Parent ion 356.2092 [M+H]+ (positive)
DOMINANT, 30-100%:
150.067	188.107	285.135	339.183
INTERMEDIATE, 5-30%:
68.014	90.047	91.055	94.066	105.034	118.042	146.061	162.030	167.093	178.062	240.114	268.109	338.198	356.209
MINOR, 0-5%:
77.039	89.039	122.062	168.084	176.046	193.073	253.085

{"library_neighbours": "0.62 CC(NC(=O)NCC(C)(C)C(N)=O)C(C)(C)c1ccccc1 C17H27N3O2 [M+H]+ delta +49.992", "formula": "C19H25N5O2", "fragments": "339.183 C19H23N4O2+, 285.135 C15H17N4O2+, 150.067 C7H8N3O+", "rdbe": "10", "groups": "amide; tertiary amine; benzene ring; pyrazole", "smiles": "C=CCN(C)Cc1ccc(C(=O)Nc2c(C(C)C)n[nH]c2C(N)=O)cc1", "name": "4-(4-{[methyl(prop-2-en-1-yl)amino]methyl}benzamido)-3-(propan-2-yl)-1H-pyrazole-5-carboxamide", "instrument": "Bruker timsTOF Pro 2", "collision_energy": "20/40/60 eV combined", "ccs": "199.7"}
